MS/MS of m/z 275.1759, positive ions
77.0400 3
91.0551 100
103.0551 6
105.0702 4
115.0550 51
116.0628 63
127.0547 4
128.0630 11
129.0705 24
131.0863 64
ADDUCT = [M+H]+
CANDIDATE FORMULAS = C16H22N2O2 (+1.8 ppm), C13H23FN2O3 (-2.4 ppm), C14H27O3P (-4.2 ppm); 8 CHNOPSFCl formulas within 10 ppm
FORMULA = C16H22N2O2
FRAGMENTS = 131.0863 C10H11+; 129.0705 C10H9+; 116.0628 C9H8+; 115.0550 C9H7+; 91.0551 C7H7+
SMILES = NC(=O)C1C(C)OCCN1Cc1ccc2c(c1)CCC2
NAME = (2R,3S)-4-[(2,3-dihydro-1H-inden-5-yl)methyl]-2-methylmorpholine-3-carboxamide
INSTRUMENT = Bruker timsTOF Pro 2
COLLISION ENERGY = 60 eV
CCS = 166.5
